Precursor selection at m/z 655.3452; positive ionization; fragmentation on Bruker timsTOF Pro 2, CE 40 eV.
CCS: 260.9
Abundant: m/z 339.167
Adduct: [2M+Na]+
Formula: C18H24N2O3
Rdbe: 8
